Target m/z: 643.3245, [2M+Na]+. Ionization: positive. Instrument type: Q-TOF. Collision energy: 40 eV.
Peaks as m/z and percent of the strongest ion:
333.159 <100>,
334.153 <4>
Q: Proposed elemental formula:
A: C19H22N2O2
